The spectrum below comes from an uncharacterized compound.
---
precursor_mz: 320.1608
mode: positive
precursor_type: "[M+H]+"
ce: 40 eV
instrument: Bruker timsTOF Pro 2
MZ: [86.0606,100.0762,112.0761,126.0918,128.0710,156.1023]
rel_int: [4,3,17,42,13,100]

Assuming [M+H]+, what neutral mass results? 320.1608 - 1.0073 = 319.1535 Da.
Taking C16H21N3O4 from the 30 candidates at 10 ppm (+1.0 ppm error, RDBE 8).
Fragment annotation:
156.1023 C8H14NO2+, loss of C8H8N2O2
128.0710 C6H10NO2+, loss of C10H12N2O2
126.0918 C7H12NO+, loss of C9H10N2O3
112.0761 C6H10NO+, loss of C10H12N2O3
86.0606 C4H8NO+, loss of C12H14N2O3
Fragment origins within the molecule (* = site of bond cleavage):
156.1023 *CN1CCOC2COCCC21
Thus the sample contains rac-2-{2-[(4aR,8aR)-octahydropyrano[3,4-b][1,4]oxazin-1-yl]acetamido}benzamide (C16H21N3O4), drawn as NC(=O)c1ccccc1NC(=O)CN1CCOC2COCCC21.
